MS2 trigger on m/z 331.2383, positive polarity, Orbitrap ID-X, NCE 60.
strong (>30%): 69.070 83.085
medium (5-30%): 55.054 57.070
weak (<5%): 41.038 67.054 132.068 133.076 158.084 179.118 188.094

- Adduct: [M+H]+
- Top-ranked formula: C20H30N2O2
- Which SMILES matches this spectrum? c1(NC(=O)C2CCC(CCC)CC2)ccccc1N1CCOCC1
